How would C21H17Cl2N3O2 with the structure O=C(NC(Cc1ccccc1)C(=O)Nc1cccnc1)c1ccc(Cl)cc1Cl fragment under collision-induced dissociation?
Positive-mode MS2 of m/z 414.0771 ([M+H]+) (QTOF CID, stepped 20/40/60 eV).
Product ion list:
-----
[172.956,100] "C7H3Cl2O+"
[95.061,55] "C5H7N2+"
[292.030,24] "C15H12Cl2NO+"
[414.078,20] "C21H18Cl2N3O2+"
[144.962,11] "C6H3Cl2+"
-----
Collision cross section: 202.1
